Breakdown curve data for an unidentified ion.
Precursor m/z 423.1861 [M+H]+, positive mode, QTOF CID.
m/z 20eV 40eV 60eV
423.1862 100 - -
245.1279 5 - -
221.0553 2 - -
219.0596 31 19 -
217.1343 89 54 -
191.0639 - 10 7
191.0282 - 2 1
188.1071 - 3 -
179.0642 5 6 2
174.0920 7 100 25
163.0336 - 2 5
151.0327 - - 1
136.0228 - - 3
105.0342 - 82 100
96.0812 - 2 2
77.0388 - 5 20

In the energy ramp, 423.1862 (C23H27N4O2S+) starts as the base peak and 105.0342 (C7H5O+) ends as it.
Q: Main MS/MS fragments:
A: 219.0596 C11H11N2OS+; 217.1343 C13H17N2O+; 191.0639 C10H11N2S+; 174.0920 C11H12NO+; 105.0342 C7H5O+; 77.0388 C6H5+
Q: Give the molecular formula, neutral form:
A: C23H26N4O2S
Q: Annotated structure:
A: C1CN(CC(=O)N(CC)c2nc3ccccc3s2)CCC1NC(=O)c1ccccc1
